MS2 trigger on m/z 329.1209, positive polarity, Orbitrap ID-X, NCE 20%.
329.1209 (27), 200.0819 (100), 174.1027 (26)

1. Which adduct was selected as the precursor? [M+H]+
2. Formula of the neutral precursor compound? C17H14F2N4O
3. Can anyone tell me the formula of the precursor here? C17H15F2N4O+
4. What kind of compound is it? Pyrazoles
5. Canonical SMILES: c1(F)ccc(NC(=O)Nc2cc(C)nn2-c2ccccc2)cc1F
